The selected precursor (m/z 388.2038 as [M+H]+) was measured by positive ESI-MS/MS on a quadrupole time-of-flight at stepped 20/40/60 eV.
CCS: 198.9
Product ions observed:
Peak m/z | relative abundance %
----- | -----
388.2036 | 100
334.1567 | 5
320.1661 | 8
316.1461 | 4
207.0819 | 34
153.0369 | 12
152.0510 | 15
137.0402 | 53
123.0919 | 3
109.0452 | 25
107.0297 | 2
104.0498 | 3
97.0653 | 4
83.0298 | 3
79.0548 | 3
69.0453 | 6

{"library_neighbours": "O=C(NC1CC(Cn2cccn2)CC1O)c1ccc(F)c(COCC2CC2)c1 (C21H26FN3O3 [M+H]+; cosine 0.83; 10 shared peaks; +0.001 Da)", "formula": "C21H26FN3O3", "precursor_ion": "C21H27FN3O3+", "fragments": "334.1567 C17H21FN3O3+, 320.1661 C18H23FNO3+, 207.0819 C12H12FO2+, 152.0510 C8H7FNO+, 137.0402 C8H6FO+, 109.0452 C7H6F+, 97.0653 C6H9O+, 69.0453 C3H5N2+", "diagnostic_ions": "109.0452 = fluorobenzyl", "rdbe": "10", "groups": "amide; alcohol; benzene ring; imidazole; aryl fluoride", "smiles": "O=C(NC1CC(Cn2ccnc2)CC1O)c1ccc(F)c(COCC2CC2)c1"}
